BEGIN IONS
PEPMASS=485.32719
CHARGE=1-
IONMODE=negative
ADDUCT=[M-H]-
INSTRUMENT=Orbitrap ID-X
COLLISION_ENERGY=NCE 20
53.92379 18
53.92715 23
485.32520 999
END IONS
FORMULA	C30H46O5
